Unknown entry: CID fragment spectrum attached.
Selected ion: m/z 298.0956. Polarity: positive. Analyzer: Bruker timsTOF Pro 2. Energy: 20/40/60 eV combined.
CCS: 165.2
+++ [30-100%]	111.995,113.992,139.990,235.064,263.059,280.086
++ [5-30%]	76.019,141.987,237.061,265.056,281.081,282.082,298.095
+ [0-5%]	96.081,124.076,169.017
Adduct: [M+H]+
Formula: C13H16ClN3O3
Smiles: C1CN(C(=O)c2cncc(Cl)c2)CC(O)(CC(N)=O)C1
